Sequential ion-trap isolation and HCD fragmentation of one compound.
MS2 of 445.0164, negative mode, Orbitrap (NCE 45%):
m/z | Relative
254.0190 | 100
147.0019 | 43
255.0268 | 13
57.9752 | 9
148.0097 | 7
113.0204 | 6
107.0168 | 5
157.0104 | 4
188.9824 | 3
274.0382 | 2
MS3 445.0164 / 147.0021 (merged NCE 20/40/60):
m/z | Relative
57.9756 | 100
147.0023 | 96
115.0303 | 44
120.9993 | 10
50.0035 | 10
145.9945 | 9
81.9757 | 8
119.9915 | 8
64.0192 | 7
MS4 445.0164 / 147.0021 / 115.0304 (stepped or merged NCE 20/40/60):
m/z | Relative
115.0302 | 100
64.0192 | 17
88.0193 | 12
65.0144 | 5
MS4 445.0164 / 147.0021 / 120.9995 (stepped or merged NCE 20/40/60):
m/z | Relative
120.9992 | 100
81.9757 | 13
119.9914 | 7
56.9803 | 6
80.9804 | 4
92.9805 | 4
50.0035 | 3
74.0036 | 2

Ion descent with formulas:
C17H15F2N2O4S3-, minus C10H12F2O4S2 gives C7H3N2S-, minus S gives C7H3N2-
C17H15F2N2O4S3-, minus C10H12F2O4S2 gives C7H3N2S-, minus CN gives C6H3NS-
{"adduct": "[M-H]-", "formula": "C17H16F2N2O4S3", "smiles": "CCCS(=O)(=O)c1nc2ccc(NS(=O)(=O)Cc3cc(F)cc(F)c3)cc2s1", "name": "1-(3,5-DIFLUOROPHENYL)-N-[2-(PROPANE-1-SULFONYL)-1,3-BENZOTHIAZOL-6-YL]METHANESULFONAMIDE"}
